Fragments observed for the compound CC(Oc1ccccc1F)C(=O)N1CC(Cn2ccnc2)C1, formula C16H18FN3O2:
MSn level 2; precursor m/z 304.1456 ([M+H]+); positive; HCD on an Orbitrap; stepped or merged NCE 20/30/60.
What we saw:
strong (>30%): 107.0601 193.1208 304.1453
medium (5-30%): 68.0491 69.0444 69.0569 70.0649 82.0522 91.0538 109.0756 139.0551
weak (<5%): 192.1129
